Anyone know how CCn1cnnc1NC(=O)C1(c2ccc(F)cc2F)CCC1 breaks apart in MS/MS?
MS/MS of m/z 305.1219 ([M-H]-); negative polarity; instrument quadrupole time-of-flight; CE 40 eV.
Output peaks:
# LARGE
229.0527 [C11H6FN4O-],162.0352
# MEDIUM
257.0837 [C13H10FN4O-],109.0150 [C3HN4O-]
# SMALL
201.0593,201.0457,190.0660,175.0553,165.0504 [C10H7F2-],83.0369 [C2H3N4-]
